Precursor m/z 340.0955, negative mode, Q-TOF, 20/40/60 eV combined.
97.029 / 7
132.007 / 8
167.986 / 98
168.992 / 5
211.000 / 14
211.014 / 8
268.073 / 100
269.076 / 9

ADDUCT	[M-H]-
CANDIDATE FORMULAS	C16H20ClNO5 (-0.7 ppm), C15H12FN7O2 (-2.6 ppm), C9H20ClN7O3S (-2.7 ppm), C17H18ClF2NO2 (+9.9 ppm); 79 CHNOPSFCl formulas within 10 ppm
FORMULA	C16H20ClNO5
FRAGMENTS	268.073 C13H15ClNO3-; 167.986 C7H3ClNO2-; 97.029 C5H5O2-
SMILES	Clc1cc(NC(=O)C2(C(=O)O)CCCO2)ccc1OCC(C)C
NAME	2-{[3-chloro-4-(2-methylpropoxy)phenyl]carbamoyl}oxolane-2-carboxylic acid
